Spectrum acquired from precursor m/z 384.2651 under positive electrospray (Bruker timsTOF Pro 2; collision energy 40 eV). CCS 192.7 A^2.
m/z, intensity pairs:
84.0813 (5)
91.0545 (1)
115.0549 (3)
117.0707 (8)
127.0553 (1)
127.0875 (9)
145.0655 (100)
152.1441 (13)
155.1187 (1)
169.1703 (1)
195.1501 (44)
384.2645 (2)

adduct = [M+H]+
neutral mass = 383.2573
precursor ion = C23H34N3O2+
fragments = 195.1501 C11H19N2O+, 152.1441 C10H18N+, 145.0655 C10H9O+, 127.0875 C6H11N2O+, 117.0707 C9H9+, 84.0813 C5H10N+
diagnostic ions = 84.0813 = tetrahydropyridinium (piperidine type)
formula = C23H33N3O2
rdbe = 9
groups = tertiary amine, urea, benzene ring, piperidine, furan
smiles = CCN(C(=O)NC1CCN(C2CCCC2)CC1)C(C)c1cc2ccccc2o1
name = 3-[1-(1-benzofuran-2-yl)ethyl]-1-(1-cyclopentylpiperidin-4-yl)-3-ethylurea
